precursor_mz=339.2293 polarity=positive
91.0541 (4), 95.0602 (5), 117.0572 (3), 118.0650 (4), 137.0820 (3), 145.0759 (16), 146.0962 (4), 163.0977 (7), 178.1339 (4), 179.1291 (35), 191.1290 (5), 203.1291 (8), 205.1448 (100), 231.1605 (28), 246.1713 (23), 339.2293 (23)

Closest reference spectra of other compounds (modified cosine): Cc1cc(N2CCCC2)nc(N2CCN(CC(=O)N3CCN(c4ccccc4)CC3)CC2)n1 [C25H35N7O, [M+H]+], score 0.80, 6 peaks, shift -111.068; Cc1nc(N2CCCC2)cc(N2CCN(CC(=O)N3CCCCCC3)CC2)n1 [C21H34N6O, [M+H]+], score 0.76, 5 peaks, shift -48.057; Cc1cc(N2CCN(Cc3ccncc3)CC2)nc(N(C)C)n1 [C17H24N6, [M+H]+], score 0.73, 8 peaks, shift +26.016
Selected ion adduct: [M+H]+
Mass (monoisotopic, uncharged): 338.2219
Top-ranked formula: C19H26N6
Key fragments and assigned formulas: 231.1605 C13H19N4+; 205.1448 C11H17N4+; 179.1291 C9H15N4+
Unsaturation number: 10
Moieties: tertiary amine, pyridine, piperazine, pyrrolidine, pyrimidine
2D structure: Cc1cc(N2CCCC2)nc(N2CCN(Cc3cccnc3)CC2)n1
Instrument: Orbitrap ID-X, MSn scans merged into one pseudo-MS2
Which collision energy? stepped or merged NCE 20/40/45/60
